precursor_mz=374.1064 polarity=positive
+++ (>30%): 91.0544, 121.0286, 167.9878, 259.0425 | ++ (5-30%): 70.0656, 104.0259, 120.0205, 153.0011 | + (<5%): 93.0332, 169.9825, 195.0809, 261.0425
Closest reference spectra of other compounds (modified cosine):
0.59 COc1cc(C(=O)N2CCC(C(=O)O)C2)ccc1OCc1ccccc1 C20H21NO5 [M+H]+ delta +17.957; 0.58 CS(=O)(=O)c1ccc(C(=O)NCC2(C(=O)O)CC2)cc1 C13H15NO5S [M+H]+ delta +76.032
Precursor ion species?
[M+H]+
Formulas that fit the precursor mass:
C11H21ClFN5O4S (+1.2 ppm), C19H19NO5S (+2.0 ppm), C11H20F5NO5S (+2.4 ppm); 116 CHNOPSFCl formulas within 10 ppm
Elemental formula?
C19H19NO5S
Looking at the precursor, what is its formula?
C19H20NO5S+
Key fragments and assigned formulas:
259.0425 C14H11O3S+; 167.9878 C7H4O3S+; 153.0011 C7H5O2S+; 104.0259 C7H4O+; 91.0544 C7H7+; 70.0656 C4H8N+
Diagnostic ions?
91.0544 = benzyl/tropylium, 70.0656 = pyrrolinium (proline/pyrrolidine immonium)
Which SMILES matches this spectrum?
O=C(O)C1CCCN1C(=O)c1ccc(S(=O)(=O)Cc2ccccc2)cc1
Instrument:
Bruker timsTOF Pro 2
Collision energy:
40 eV
Collision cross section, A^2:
189.6
